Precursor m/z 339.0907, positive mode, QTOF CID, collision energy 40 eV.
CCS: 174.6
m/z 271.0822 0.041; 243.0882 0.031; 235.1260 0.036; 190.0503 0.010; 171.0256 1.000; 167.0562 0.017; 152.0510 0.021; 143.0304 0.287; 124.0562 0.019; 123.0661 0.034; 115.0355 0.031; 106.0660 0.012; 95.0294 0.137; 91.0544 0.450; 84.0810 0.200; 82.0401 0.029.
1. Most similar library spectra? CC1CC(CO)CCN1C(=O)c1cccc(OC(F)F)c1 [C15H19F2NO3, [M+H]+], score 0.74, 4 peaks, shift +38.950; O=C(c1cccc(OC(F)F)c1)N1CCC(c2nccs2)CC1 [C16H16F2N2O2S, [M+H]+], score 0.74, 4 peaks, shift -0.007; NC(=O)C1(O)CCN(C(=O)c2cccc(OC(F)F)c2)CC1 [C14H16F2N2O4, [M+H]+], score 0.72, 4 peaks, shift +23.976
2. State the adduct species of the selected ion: [M+H]+
3. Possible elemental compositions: C14H12F2N4O4 (+2.3 ppm), C11H19ClF4N2OS (-2.5 ppm), C10H11FN10OS (+3.6 ppm), C14H20F2O3S2 (+3.6 ppm), C9H18F4N4OS2 (-7.1 ppm); 101 CHNOPSFCl formulas within 10 ppm
4. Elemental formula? C14H12F2N4O4
5. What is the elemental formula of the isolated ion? C14H13F2N4O4+
6. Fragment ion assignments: 271.0822 C13H11N4O3+, 243.0882 C12H11N4O2+, 171.0256 C8H5F2O2+, 143.0304 C7H5F2O+, 123.0661 C5H7N4+, 115.0355 C6H5F2+, 95.0294 C6H4F+
7. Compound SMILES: O=C(O)C1Cn2cnnc2CN1C(=O)c1cccc(OC(F)F)c1
